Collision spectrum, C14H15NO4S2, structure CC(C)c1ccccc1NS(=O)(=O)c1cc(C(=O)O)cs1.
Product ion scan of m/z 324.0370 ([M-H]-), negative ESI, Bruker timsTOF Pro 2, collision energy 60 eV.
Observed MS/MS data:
(80.9809 23) = C4HS-
(82.9965 49) = C4H3S-
(116.0544 2)
(126.9859 5) = C5H3O2S-
(134.0983 100) = C9H12N-
